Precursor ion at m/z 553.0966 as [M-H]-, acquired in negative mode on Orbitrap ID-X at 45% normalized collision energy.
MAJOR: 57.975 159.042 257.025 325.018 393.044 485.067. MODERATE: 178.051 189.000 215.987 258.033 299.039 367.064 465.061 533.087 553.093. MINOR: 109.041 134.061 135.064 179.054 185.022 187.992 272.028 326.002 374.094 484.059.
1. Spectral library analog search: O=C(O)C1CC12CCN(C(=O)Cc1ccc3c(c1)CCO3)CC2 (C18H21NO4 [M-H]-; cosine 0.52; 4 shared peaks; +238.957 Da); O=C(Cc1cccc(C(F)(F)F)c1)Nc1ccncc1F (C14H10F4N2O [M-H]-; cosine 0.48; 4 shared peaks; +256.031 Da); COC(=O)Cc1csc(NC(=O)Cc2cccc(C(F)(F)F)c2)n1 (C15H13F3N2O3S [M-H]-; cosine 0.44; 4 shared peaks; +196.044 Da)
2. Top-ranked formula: C27H18F4N4O3S
3. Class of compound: Organooxygen compounds / Ethers
4. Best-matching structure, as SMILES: N#Cc1c(Oc2ccc(F)c(NC(=O)Cc3cccc(C(F)(F)F)c3)c2)ccc2nc(NC(=O)C3CC3)sc12
